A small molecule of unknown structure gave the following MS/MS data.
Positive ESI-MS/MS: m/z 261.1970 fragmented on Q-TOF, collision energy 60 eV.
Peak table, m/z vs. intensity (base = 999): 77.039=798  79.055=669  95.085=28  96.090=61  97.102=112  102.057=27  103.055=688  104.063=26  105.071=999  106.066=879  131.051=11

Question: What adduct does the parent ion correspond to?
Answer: [M+H]+
Question: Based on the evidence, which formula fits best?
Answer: C16H24N2O
Question: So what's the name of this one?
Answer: 3-amino-N-(cyclohexylmethyl)-3-phenylpropanamide
Question: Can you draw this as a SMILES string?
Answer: NC(CC(=O)NCC1CCCCC1)c1ccccc1
